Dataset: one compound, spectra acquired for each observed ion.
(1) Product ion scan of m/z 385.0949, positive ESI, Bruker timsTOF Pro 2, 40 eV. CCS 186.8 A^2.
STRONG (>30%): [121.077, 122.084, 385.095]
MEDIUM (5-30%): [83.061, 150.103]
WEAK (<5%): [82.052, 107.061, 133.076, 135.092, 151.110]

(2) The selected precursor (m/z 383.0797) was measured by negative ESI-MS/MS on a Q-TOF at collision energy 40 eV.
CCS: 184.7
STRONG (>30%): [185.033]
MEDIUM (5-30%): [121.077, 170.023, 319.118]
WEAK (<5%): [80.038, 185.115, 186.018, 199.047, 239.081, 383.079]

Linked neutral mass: 384.0876 from 385.0949 as [M+H]+; 384.0870 from 383.0797 as [M-H]-
What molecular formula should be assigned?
C16H15F3N4O2S
Peak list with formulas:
from the [M-H]- precursor, 170.023 C8H3F3N-, 121.077 C7H9N2-
Which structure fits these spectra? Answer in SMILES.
N#Cc1ccc(S(=O)(=O)NCC2CCn3ccnc3C2)cc1C(F)(F)F
